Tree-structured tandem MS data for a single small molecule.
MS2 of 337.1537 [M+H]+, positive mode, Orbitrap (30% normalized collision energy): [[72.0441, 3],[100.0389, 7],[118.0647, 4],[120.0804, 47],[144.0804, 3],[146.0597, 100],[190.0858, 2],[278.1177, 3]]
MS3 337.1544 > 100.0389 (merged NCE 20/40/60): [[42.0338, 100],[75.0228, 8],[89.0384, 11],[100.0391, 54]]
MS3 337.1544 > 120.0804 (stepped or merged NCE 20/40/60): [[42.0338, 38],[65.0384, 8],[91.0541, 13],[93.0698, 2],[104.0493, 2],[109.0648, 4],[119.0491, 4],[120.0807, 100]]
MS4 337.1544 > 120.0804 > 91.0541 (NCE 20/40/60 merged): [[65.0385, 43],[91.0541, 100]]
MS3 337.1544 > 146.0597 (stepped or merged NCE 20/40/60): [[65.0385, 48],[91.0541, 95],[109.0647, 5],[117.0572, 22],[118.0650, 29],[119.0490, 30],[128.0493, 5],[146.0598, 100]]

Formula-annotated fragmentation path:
C20H21N2O3+ -(C16H15NO)-> C4H6NO2+
C20H21N2O3+ -(C12H11NO3)-> C8H10N+ -(CH3N)-> C7H7+
C20H21N2O3+ -(C11H13NO2)-> C9H8NO+
What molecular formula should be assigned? C20H20N2O3. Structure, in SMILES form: CN1C(=O)COC(C(=O)N2Cc3ccccc3C2)C1c1ccccc1.
